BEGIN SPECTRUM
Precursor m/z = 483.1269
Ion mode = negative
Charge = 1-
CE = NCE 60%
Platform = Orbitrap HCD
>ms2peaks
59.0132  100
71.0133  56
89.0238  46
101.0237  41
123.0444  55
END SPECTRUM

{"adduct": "[M+Cl]-", "neutral_mass": "448.1581", "formula": "C19H28O12", "rdbe": "6", "smiles": "Cc1cc(O)cc(OC2OC(COC3OC(CO)C(O)C(O)C3O)C(O)C(O)C2O)c1", "name": "Orcinol gentiobioside", "main_family": "Hypoxidaceae"}
